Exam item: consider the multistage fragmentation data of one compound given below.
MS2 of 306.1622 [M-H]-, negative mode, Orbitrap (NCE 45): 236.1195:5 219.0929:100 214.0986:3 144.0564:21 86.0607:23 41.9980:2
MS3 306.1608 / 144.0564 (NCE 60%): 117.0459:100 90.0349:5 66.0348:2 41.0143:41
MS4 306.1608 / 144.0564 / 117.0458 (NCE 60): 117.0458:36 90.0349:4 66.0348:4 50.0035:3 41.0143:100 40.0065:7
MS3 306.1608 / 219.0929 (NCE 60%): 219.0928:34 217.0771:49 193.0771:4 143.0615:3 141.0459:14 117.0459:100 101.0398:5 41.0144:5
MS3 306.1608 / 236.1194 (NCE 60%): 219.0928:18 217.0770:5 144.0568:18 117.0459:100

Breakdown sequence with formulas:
C19H20N3O-, minus C11H14O gives C8H6N3-, minus CHN gives C7H5N2-
C19H20N3O-, minus C4H9NO gives C15H11N2-
C19H20N3O-, minus C4H6O gives C15H14N3-
formula: C19H21N3O
smiles: CC(C)C(=O)NC(Cc1ccccc1)c1nc2ccccc2[nH]1
